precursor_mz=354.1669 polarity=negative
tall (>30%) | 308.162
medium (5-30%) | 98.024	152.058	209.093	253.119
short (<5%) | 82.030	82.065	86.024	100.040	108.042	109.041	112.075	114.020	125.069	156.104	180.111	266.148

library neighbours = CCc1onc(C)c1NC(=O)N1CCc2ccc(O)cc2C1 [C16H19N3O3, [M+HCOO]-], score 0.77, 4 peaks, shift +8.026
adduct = [M+HCOO]-
neutral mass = 309.1689
candidate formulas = C15H23N3O4 (-0.5 ppm), C15H29ClFNS (-2.0 ppm), C13H28FN3S2 (-7.0 ppm); 21 CHNOPSFCl formulas within 10 ppm
formula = C15H23N3O4
precursor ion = C16H24N3O6-
neutral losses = CH2O2 (formic acid from the adduct) to 308.162
groups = urea, morpholine
name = N-(3-ethyl-5-methyl-1,2-oxazol-4-yl)-7-methyl-2,6-dioxa-9-azaspiro[4.5]decane-9-carboxamide
smiles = CCc1noc(C)c1NC(=O)N1CC(C)OC2(CCOC2)C1
instrument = Bruker timsTOF Pro 2
collision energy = 20/40/60 eV combined
ccs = 257.1
